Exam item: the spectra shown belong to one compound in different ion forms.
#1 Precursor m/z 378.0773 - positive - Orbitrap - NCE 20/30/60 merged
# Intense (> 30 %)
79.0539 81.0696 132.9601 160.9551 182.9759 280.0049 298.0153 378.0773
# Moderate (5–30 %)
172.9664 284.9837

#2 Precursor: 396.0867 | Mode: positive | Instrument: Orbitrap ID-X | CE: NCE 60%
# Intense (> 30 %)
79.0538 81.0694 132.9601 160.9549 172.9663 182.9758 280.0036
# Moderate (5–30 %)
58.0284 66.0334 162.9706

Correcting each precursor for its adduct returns 395.0806 from 378.0773 as [M+H-H2O]+; 395.0794 from 396.0867 as [M+H]+.
Suggest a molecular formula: C18H19Cl2N3O3. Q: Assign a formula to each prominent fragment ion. from the [M+H-H2O]+ precursor, 160.9551 C6H3Cl2O+; 132.9601 C5H3Cl2+; 81.0696 C6H9+; 79.0539 C6H7+. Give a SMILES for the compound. CN(CC1(O)CCCC1)C(=O)c1ccc(Oc2cccc(Cl)c2Cl)nn1.
